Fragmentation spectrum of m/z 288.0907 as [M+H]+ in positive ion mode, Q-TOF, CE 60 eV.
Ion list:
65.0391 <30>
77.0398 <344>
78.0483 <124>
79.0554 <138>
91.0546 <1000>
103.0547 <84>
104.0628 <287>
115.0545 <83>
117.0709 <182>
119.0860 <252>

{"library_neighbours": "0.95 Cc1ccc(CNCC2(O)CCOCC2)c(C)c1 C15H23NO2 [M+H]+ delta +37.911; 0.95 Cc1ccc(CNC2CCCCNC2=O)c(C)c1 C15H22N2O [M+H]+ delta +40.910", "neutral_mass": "287.0827", "candidate_formulas": "C12H15ClFN3O2 (-0.9 ppm), C12H17NO5S (+2.4 ppm), C14H19Cl2NO (-3.3 ppm), C11H18N3O2PS (-8.0 ppm); 33 CHNOPSFCl formulas within 10 ppm", "formula": "C12H17NO5S", "precursor_ion": "C12H18NO5S+", "fragments": "119.0860 C9H11+; 117.0709 C9H9+; 104.0628 C8H8+; 103.0547 C8H7+; 77.0398 C6H5+", "diagnostic_ions": "77.0398 = phenyl", "smiles": "Cc1cc(C)c(S(=O)(=O)NCC(O)C(=O)O)c(C)c1", "name": "(2R)-2-hydroxy-3-(2,4,6-trimethylbenzenesulfonamido)propanoic acid"}
